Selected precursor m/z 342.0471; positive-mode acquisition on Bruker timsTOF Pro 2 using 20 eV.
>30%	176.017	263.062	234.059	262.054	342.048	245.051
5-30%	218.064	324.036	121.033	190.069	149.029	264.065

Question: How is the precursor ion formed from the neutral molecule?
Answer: [M+H]+
Question: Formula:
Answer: C14H15NO5S2
Question: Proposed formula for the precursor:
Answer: C14H16NO5S2+
Question: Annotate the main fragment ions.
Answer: 324.036 C14H14NO4S2+, 263.062 C13H13NO3S+, 262.054 C13H12NO3S+, 234.059 C12H12NO2S+, 218.064 C12H12NOS+, 190.069 C11H12NS+, 176.017 C9H6NOS+, 121.033 C4H9O2S+
Question: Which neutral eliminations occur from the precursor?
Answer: H2O (water) to 324.036
Question: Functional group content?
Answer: carboxylic acid; amide; sulfone; benzene ring; thiophene
Question: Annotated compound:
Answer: 5-(2-methanesulfonyl-2-methylpropanamido)-1-benzothiophene-2-carboxylic acid
Question: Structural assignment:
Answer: CC(C)(C(=O)Nc1ccc2sc(C(=O)O)cc2c1)S(C)(=O)=O
